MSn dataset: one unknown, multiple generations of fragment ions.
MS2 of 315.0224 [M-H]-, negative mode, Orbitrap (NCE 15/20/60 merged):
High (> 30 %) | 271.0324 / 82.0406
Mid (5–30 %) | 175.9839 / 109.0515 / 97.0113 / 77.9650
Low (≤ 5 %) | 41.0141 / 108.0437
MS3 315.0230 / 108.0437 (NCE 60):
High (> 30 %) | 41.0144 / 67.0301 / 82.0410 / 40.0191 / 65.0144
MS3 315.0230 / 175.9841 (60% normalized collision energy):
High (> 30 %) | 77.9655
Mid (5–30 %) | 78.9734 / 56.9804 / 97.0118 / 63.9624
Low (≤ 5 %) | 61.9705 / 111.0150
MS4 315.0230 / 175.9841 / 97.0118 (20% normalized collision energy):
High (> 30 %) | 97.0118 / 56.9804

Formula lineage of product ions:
C10H11N4O4S2-, minus C5H5N3O2 gives C5H6NO2S2-, minus HNO2S gives C5H5S-
- Assigned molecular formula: C10H12N4O4S2
- Structure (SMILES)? c1n[nH]c(CCNS(=O)(=O)c2cc(C)c(C(=O)O)s2)n1
